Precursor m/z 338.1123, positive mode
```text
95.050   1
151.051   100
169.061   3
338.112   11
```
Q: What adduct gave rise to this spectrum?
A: [M+H]+
Q: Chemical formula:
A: C16H14F3N3O2
Q: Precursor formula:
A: C16H15F3N3O2+
Q: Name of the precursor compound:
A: 5,6-dimethyl-4-(5,6,7-trifluoro-1,2,3,4-tetrahydroquinoline-1-carbonyl)-2,3-dihydropyridazin-3-one
Q: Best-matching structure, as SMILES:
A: Cc1n[nH]c(=O)c(C(=O)N2CCCc3c2cc(F)c(F)c3F)c1C
Q: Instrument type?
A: Bruker timsTOF Pro 2
Q: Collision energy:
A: 20 eV
Q: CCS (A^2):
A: 166.9
